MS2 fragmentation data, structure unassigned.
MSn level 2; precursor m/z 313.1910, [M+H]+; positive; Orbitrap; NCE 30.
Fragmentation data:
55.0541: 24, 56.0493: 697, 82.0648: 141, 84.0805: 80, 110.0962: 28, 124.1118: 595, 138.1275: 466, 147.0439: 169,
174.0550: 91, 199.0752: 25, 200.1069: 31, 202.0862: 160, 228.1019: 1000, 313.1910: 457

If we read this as [M+H]+, the neutral should be 313.1910 - 1.0073 = 312.1837 Da.
Formula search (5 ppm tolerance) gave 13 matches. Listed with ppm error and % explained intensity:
C19H24N2O2 -0.2 ppm, 100%
C10H26FN6O2P -0.5 ppm, 95%
C9H22F2N8O2 +1.1 ppm, 93%
C12H24N8S -2.4 ppm, 86%
The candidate C19H24N2O2 wins on explained fragment intensity; error -0.2 ppm, RDBE 9.
Going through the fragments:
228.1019 C14H14NO2+, loss of piperidine (C5H11N)
202.0862 C12H12NO2+, loss of C7H13N
174.0550 C10H8NO2+, loss of C9H17N
147.0439 C9H7O2+, loss of C10H18N2
138.1275 C9H16N+, loss of C10H9NO2
124.1118 C8H14N+, loss of C11H11NO2
84.0805 C5H10N+, loss of C14H15NO2; tetrahydropyridinium (piperidine type)
82.0648 C5H8N+, loss of C14H17NO2
56.0493 C3H6N+, loss of C16H19NO2
The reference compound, O=c1cc(N2CCC(N3CCCCC3)CC2)c2ccccc2o1, has the formula C19H24N2O2.
